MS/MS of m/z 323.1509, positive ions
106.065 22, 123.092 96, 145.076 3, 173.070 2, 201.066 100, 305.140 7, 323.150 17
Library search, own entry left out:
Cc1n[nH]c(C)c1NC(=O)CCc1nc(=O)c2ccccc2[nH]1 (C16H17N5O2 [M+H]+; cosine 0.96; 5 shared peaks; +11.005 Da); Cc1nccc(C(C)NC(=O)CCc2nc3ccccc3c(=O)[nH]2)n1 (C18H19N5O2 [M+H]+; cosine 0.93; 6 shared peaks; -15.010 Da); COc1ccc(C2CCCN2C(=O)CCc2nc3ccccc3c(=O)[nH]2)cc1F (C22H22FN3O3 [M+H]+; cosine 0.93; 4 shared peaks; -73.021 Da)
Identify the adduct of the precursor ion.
[M+H]+
Suggest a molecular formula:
C18H18N4O2
Which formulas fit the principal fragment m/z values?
305.140 C18H17N4O+, 201.066 C11H9N2O2+, 145.076 C9H9N2+, 123.092 C7H11N2+, 106.065 C7H8N+
Neutral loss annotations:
H2O (water) to 305.140
Unsaturation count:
12
Compound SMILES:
CC(NC(=O)CCc1nc2ccccc2c(=O)[nH]1)c1ccccn1
Instrument:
Bruker timsTOF Pro 2
Energy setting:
20 eV
CCS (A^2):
174.4
